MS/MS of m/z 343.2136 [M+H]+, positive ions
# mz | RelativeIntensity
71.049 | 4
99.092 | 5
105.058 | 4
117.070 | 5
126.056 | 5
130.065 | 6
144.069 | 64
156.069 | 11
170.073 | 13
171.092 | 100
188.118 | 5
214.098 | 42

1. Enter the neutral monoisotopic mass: 342.2056
2. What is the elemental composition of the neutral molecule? C19H26N4O2
3. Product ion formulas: 214.098 C12H12N3O+; 171.092 C11H11N2+; 170.073 C10H8N3+; 156.069 C10H8N2+; 144.069 C9H8N2+; 130.065 C9H8N+; 126.056 C6H8NO2+; 99.092 C5H11N2+
4. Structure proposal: CC(CC1CCCO1)NC(=O)NC(C)c1cccc(-n2ccnc2)c1
5. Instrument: Bruker timsTOF Pro 2
6. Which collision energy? 60 eV
7. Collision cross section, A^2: 183.8
